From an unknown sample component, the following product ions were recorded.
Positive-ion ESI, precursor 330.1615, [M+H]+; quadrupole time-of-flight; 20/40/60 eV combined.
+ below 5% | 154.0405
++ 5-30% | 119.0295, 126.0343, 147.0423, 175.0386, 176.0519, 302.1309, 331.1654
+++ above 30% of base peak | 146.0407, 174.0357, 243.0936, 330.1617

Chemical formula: C18H20FN3O2
Write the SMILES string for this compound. O=C(c1cnc2ccc(F)cc2c1)N1CCC(N2CCOCC2)C1
